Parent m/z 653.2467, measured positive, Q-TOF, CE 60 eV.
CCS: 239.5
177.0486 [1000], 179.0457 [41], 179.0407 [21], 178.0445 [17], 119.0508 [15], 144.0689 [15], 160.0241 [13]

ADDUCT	[2M+H]+
NEUTRAL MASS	326.1201
FORMULA	C17H18N4OS
PRECURSOR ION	C34H37N8O2S2+
FRAGMENTS	177.0486 C9H9N2S+
SMILES	Cn1cc(CNCc2cccc(C(N)=O)c2)c(-c2cccs2)n1
